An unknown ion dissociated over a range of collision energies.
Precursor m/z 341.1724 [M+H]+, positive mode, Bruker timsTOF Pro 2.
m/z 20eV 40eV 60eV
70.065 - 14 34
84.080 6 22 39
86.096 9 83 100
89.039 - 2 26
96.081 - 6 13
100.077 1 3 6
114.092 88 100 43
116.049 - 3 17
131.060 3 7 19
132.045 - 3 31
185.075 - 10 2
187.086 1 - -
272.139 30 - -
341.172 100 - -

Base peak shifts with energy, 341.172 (C17H21N6O2+) first, then 86.096 (C5H12N+) at the top of the ramp.
Assigned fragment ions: 272.139 C15H18N3O2+, 131.060 C8H7N2+, 114.092 C6H12NO+, 96.081 C6H10N+, 89.039 C7H5+, 86.096 C5H12N+, 84.080 C5H10N+, 70.065 C4H8N+. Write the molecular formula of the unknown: C17H20N6O2. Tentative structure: CC1CN(C)CC(c2nc(-c3ccc(Cn4cncn4)cc3)no2)O1. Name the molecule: (2R,6R)-2,4-dimethyl-6-(3-{4-[(1H-1,2,4-triazol-1-yl)methyl]phenyl}-1,2,4-oxadiazol-5-yl)morpholine.
